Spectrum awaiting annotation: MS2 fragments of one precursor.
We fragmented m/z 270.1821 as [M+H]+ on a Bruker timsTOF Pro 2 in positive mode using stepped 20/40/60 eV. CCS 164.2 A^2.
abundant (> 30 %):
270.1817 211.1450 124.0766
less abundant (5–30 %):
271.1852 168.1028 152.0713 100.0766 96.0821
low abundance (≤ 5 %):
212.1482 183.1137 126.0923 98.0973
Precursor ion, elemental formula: C13H24N3O3+
Note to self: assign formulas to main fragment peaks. 211.1450 C11H19N2O2+, 168.1028 C9H14NO2+, 152.0713 C8H10NO2+, 124.0766 C7H10NO+, 96.0821 C6H10N+
Fragment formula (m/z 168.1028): C9H14NO2+
MolecularFormula: C13H23N3O3
Give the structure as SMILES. CNC(=O)CN1CCCC(C(=O)N2CCOCC2)C1
